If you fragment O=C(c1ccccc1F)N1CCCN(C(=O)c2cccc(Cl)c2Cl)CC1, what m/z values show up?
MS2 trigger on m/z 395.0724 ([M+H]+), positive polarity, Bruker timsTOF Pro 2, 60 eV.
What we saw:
74.0155|0.052[C6H2+]  75.0232|0.082[C6H3+]  95.0295|0.480[C6H4F+]  108.9843|0.088[C6H2Cl+]  123.0246|1.000[C7H4FO+]
144.9611|0.385[C6H3Cl2+]  172.9560|0.364[C7H3Cl2O+]  172.9679|0.047
